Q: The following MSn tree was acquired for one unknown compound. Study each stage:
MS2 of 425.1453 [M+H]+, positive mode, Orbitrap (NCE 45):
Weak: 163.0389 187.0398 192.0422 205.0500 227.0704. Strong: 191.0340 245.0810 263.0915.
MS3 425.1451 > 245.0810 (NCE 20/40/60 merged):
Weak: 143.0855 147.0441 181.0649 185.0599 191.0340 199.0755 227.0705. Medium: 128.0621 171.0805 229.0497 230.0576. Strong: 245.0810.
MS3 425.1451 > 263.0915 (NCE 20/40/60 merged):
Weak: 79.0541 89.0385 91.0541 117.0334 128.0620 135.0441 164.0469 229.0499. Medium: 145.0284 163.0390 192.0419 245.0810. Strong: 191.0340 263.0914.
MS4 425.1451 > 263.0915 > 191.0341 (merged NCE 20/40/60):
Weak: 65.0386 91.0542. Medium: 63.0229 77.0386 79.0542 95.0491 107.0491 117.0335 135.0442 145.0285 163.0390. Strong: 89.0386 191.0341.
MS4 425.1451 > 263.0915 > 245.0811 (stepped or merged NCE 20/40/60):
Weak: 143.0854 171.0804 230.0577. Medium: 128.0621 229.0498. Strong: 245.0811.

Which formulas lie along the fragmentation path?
C20H25O10+ -(C6H12O6)-> C14H13O4+
C20H25O10+ -(C6H10O5)-> C14H15O5+ -(C4H8O)-> C10H7O4+
C20H25O10+ -(C6H10O5)-> C14H15O5+ -(H2O)-> C14H13O4+
{"formula": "C20H24O10", "class": "Coumarin glycosides", "smiles": "CC(C)(O)C1Cc2cc3ccc(=O)oc3c(OC3OC(CO)C(O)C(O)C3O)c2O1", "name": "Rutarin"}
